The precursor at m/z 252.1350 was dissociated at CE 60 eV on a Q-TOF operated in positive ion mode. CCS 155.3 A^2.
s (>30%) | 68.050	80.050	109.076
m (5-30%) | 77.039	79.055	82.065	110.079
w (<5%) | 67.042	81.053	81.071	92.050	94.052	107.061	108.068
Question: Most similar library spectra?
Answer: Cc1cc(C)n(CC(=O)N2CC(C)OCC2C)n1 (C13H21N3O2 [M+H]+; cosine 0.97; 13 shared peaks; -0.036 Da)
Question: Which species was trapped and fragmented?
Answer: [M+H]+
Question: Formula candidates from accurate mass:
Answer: C12H17N3O3 (+2.9 ppm), C11H22ClNO3 (-4.4 ppm), C12H20ClF2N (+9.9 ppm); 9 CHNOPSFCl formulas within 10 ppm
Question: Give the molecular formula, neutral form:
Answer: C12H17N3O3
Question: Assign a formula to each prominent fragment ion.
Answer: 109.076 C6H9N2+, 108.068 C6H8N2+, 92.050 C6H6N+, 82.065 C5H8N+, 80.050 C5H6N+, 68.050 C4H6N+, 67.042 C4H5N+
Question: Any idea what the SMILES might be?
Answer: C1CC1N(CC(=O)O)C(=O)Cn1nc(C)cc1C
